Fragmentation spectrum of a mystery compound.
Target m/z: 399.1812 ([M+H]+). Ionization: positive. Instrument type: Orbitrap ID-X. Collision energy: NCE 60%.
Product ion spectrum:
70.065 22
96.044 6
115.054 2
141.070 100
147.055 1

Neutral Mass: 398.1743
Precursor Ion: C24H23N4O2+
Fragments: 141.070 C11H9+, 96.044 C5H6NO+, 70.065 C4H8N+
Diagnostic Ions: 70.065 = pyrrolinium (proline/pyrrolidine immonium)
Formula: C24H22N4O2
Rdbe: 16
Groups: urea; benzene ring; pyrrolidine
Name: N-[(naphthalen-1-yl)methyl]-3-(quinoxalin-2-yloxy)pyrrolidine-1-carboxamide
Smiles: O=C(NCc1cccc2ccccc12)N1CCC(Oc2cnc3ccccc3n2)C1
